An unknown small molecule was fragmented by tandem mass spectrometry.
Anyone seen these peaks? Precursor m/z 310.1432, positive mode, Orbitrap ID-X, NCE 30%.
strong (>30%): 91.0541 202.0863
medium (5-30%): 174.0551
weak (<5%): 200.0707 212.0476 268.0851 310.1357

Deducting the [M+H]+ adduct from the precursor gives 310.1432 - 1.0073 = 309.1359 Da.
Considering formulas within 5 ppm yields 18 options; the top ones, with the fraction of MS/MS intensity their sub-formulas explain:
C19H19NO3 -1.8 ppm, 99%
C12H19N7OS -4.1 ppm, 99%
C14H22F3NOS -4.8 ppm, 99%
Tied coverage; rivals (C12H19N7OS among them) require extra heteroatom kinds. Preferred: C19H19NO3, -1.8 ppm, RDBE 11.
Consistent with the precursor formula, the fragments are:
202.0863 C12H12NO2+, loss of C7H8O
174.0551 C10H8NO2+, loss of C9H12O
91.0541 C7H7+, loss of C12H13NO3; benzyl/tropylium
Rough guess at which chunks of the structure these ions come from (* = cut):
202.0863 *CCCc1c(O)[nH]c2ccccc2c1=O
174.0551 *Cc1c(O)[nH]c2ccccc2c1=O
91.0541 *Cc1ccccc1
Taken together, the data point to O=c1c(CCCOCc2ccccc2)c(O)[nH]c2ccccc12 (C19H19NO3).
